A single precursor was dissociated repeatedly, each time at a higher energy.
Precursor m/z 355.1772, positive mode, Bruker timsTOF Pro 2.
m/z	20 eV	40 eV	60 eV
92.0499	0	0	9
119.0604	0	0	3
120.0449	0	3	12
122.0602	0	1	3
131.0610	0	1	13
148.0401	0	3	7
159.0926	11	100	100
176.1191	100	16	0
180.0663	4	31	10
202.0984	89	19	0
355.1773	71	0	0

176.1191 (C10H14N3+) is most intense at low collision energy but is overtaken by 159.0926 (C10H11N2+) at high collision energy.
Question: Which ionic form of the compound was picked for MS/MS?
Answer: [M+H]+
Question: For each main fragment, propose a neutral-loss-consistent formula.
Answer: 202.0984 C11H12N3O+; 180.0663 C9H10NO3+; 176.1191 C10H14N3+; 159.0926 C10H11N2+; 131.0610 C8H7N2+; 120.0449 C7H6NO+
Question: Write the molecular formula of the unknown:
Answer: C19H22N4O3
Question: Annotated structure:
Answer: COC(=O)c1c(C)[nH]c(C(=O)NCCCc2nc3ccccc3[nH]2)c1C
Question: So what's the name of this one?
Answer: methyl 5-{[3-(1H-1,3-benzodiazol-2-yl)propyl]carbamoyl}-2,4-dimethyl-1H-pyrrole-3-carboxylate
